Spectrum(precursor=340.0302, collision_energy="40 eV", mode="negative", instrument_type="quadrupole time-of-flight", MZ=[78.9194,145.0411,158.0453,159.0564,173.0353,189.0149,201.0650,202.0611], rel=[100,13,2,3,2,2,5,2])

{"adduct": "[M-H]-", "neutral_mass": "341.0375", "formula": "C13H16BrN3O3", "diagnostic_ions": "78.9194 = bromide", "smiles": "NC(=O)CC1(O)CCCN(C(=O)c2ccncc2Br)C1"}
